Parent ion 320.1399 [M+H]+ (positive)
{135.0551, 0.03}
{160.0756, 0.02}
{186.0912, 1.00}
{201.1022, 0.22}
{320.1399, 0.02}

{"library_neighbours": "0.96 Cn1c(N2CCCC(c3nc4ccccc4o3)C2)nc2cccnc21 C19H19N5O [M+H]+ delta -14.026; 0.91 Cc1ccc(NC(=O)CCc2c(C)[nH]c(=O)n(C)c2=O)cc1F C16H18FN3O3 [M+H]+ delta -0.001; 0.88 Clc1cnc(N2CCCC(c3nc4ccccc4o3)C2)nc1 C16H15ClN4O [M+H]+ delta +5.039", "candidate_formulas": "C14H20F3N3S (-1.2 ppm), C13H23Cl2N5 (-1.3 ppm), C19H17N3O2 (+1.7 ppm); 23 CHNOPSFCl formulas within 5 ppm", "formula": "C19H17N3O2", "fragments": "201.1022 C12H13N2O+, 186.0912 C12H12NO+", "smiles": "c1ccc2oc(C3CCCN(c4nc5ccccc5o4)C3)nc2c1", "instrument": "Orbitrap ID-X", "collision_energy": "NCE 45%"}
